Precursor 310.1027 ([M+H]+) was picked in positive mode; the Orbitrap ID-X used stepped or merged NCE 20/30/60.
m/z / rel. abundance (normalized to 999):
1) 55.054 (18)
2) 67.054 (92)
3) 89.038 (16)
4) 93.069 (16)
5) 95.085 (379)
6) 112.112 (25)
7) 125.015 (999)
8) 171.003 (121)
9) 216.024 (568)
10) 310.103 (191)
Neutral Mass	309.0954
Fragments	216.024 C9H11ClNOS+, 171.003 C8H8ClS+, 125.015 C7H6Cl+, 95.085 C7H11+, 67.054 C5H7+
Formula	C16H20ClNOS
Smiles	O=C(CSCc1ccccc1Cl)NC1CC2CCC1C2
